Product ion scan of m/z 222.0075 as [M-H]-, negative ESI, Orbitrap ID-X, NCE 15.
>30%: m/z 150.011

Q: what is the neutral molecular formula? C9H6ClN3O2. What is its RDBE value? 8. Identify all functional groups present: carboxylic acid; benzene ring; aryl chloride. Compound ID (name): 1-(2-chlorophenyl)-1H-1,2,3-triazole-5-carboxylic acid. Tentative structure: O=C(O)c1cnnn1-c1ccccc1Cl.
